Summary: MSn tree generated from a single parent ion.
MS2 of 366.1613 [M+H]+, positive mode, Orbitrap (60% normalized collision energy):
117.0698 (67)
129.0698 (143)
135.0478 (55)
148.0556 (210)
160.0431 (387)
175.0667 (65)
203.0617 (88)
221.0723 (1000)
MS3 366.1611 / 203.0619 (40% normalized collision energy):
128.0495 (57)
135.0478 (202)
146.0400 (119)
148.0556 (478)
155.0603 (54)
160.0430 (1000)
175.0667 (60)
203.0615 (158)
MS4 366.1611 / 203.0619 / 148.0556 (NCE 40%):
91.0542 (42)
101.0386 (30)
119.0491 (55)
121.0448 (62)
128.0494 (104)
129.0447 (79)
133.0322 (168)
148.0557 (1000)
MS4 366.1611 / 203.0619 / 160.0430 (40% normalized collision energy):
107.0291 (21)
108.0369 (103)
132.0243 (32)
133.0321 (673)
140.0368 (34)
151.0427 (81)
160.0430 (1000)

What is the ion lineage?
C21H21FN3O2+, minus C10H13NO gives C11H8FN2O+, minus C2HNO gives C9H7FN+
C21H21FN3O2+, minus C10H13NO gives C11H8FN2O+, minus C2H3O gives C9H5FN2+
{"formula": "C21H20FN3O2", "smiles": "Cc1cc(F)ccc1-n1ccc(C(=O)N2CCc3ccccc3C2CO)n1"}
